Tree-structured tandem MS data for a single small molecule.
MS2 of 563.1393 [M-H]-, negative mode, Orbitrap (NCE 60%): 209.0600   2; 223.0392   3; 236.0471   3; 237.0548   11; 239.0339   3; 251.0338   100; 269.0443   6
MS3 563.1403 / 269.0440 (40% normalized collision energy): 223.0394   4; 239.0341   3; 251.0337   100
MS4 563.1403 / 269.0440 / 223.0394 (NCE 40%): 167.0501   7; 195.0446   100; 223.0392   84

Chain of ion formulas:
C26H27O14-, minus C11H18O9 gives C15H9O5-, minus CH2O2 gives C14H7O3-
formula: C26H28O14
class: Anthracenes / Anthraquinones
np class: Polyketides; Polycyclic aromatic polyketides; Anthraquinones and anthrones
smiles: OC1C(COC2OCC(O)C(O)C2O)OC(Oc2cc3c(c(O)c2CO)C(=O)c2ccccc2C3=O)C(O)C1O
name: Lucidin-3-O-primveroside
